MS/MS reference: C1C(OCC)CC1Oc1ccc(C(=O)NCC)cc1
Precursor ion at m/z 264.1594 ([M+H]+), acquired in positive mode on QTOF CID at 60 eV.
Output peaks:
121.0298/100 C7H5O2+,93.0343/87 C6H5O+,65.0396/15 C5H5+,77.0393/13 C6H5+,120.0454/8 C7H6NO+
95.0495/6 C6H7O+,91.0551/3 C7H7+
